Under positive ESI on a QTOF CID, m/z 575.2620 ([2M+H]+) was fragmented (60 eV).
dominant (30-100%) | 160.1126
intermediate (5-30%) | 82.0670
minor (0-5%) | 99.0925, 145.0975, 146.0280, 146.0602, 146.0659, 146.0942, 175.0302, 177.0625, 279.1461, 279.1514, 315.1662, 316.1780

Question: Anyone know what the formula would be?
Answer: C15H17N3O3
Question: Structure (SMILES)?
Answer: CCN1CN(C(=O)CN2Cc3ccccc3C2=O)CC1=O
